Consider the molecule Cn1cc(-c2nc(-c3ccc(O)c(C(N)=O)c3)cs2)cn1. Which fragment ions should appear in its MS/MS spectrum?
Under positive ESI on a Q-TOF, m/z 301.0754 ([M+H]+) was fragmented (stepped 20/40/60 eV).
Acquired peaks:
Strong: 121.0114; 228.0603; 256.0552; 284.0501
Medium: 77.0395; 125.0181; 149.0067; 301.0763
Ion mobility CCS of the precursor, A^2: 243.7
